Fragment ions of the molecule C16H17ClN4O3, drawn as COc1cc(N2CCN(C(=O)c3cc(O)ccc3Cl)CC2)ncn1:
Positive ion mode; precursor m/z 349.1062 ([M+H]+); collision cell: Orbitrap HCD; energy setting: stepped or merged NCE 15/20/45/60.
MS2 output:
(98.999 86)
(136.050 38)
(145.005 59)
(150.066 33)
(152.082 64)
(154.989 999)
(224.047 135)
(349.106 821)
